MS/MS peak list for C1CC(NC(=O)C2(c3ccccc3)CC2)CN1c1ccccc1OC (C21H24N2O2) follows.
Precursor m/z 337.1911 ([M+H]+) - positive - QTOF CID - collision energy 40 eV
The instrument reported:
91.055|5
115.055|17
117.071|100
121.053|2
133.053|3
136.076|6
160.076|2
161.084|4
176.108|15
337.192|2
Ion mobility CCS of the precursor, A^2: 185.1
